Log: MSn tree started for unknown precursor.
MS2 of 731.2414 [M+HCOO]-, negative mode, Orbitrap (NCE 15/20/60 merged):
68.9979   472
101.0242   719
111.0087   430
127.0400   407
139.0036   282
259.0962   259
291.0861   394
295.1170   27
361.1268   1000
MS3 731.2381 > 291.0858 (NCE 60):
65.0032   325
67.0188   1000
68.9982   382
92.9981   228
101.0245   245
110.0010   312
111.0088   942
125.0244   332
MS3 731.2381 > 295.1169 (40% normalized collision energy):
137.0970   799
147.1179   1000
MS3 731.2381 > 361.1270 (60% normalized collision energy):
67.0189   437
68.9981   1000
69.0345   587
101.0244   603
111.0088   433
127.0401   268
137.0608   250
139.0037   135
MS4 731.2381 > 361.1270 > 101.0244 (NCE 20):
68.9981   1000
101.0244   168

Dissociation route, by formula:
C32H43O19- -(C17H28O13)-> C15H15O6-
C32H43O19- -(C17H24O13)-> C15H19O6-
C32H43O19- -(C13H22O12)-> C19H21O7- -(C15H16O4)-> C4H5O3-
1. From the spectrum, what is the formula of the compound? C31H42O17
2. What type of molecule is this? Prenol lipids / Terpene glycosides
3. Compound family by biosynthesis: Terpenoids > Monoterpenoids
4. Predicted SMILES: c1cc(O)ccc1CCOC(=O)CC1C(C(=O)OC)=COC(OC2OC(COC3OC(CO)C(O)C(O)C3O)C(O)C(O)C2O)C1=CC
5. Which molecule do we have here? Excelside b
6. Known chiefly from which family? Oleaceae
